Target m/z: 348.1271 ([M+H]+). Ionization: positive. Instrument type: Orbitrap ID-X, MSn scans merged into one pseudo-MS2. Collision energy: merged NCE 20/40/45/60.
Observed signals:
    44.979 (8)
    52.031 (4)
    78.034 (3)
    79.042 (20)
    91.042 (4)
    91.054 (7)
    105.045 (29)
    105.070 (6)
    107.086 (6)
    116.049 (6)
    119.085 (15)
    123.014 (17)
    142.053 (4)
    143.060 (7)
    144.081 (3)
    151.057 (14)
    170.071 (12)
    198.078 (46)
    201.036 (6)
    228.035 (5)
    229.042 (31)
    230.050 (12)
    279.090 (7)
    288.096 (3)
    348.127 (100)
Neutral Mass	347.1205
Diagnostic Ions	91.054 = benzyl/tropylium
Formula	C19H17N5S
Groups	thioether; benzene ring; pyridine
Smiles	Cc1ccc(C)c(CSc2ccc3nnc(-c4cccnc4)n3n2)c1
